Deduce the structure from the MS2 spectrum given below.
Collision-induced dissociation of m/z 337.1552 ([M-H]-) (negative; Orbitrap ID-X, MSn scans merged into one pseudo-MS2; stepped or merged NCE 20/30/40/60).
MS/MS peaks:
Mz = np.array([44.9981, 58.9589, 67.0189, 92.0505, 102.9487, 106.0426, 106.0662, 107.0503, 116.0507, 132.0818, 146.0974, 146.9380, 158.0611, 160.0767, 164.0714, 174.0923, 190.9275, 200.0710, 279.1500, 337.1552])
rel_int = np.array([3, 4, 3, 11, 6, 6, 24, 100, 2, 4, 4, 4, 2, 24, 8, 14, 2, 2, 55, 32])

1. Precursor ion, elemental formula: C20H21N2O3-
2. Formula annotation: C20H22N2O3
3. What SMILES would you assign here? Cc1ccccc1OCC(=O)NCC1CC(=O)N(c2ccccc2)C1
